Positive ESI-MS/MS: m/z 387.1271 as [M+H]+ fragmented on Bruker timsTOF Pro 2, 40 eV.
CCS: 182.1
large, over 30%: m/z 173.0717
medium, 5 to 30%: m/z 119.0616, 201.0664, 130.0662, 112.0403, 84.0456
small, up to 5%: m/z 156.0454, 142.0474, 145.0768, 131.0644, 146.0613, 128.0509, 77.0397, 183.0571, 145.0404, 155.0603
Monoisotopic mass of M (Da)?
386.1190
Precursor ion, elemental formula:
C19H17F2N4O3+
Candidate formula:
C19H16F2N4O3
In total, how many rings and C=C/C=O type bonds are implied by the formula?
13
SMILES:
O=C(CCc1nc(-c2ccccc2)no1)NCC(=O)Nc1ccc(F)c(F)c1
